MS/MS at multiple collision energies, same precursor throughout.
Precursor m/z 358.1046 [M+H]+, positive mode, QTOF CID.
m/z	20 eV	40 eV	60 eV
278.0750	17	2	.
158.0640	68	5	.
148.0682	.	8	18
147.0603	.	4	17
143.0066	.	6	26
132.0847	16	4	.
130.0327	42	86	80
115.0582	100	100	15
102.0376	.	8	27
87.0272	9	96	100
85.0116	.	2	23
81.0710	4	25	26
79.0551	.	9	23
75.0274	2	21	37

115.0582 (C6H11S+) dominates at low energy and 87.0272 (C4H7S+) at high energy.
{"fragments": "278.0750 C15H14ClFNO+, 148.0682 C10H9F+, 147.0603 C10H8F+, 143.0066 C7H5ClF+, 132.0847 C6H14NS+, 115.0582 C6H11S+, 102.0376 C4H8NS+, 87.0272 C4H7S+", "formula": "C17H21ClFNO2S", "smiles": "CCSC1(CNC(=O)C2CCOC2c2ccc(Cl)c(F)c2)CC1"}
